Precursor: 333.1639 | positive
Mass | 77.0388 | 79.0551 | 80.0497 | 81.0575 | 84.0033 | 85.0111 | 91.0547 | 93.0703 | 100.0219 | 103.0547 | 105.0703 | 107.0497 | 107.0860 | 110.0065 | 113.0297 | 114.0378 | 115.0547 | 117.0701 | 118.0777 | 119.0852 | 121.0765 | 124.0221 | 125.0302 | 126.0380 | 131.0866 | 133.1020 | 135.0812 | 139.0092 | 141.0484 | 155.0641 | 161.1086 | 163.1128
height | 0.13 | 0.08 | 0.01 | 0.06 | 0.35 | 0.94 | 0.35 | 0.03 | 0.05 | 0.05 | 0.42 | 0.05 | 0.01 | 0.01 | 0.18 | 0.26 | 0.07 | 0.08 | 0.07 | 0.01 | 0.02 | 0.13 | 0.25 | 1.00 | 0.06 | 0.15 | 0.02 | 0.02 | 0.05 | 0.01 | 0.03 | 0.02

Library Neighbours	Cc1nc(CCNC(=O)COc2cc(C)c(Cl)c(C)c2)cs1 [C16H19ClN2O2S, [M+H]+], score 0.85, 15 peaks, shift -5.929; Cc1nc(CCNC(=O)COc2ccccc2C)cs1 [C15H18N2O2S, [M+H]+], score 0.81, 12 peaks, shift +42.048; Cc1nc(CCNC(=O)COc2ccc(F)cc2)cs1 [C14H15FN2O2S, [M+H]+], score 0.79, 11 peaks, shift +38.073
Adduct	[M+H]+
Formula	C18H24N2O2S
Fragments	133.1020 C10H13+, 126.0380 C6H8NS+, 125.0302 C6H7NS+, 114.0378 C5H8NS+, 113.0297 C5H7NS+, 105.0703 C8H9+, 91.0547 C7H7+, 77.0388 C6H5+
Smiles	C(CNC(=O)COc1ccc(C(C)(C)C)cc1)c1csc(C)n1
Instrument	Bruker timsTOF Pro 2
Collision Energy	60 eV
Ccs	191.8
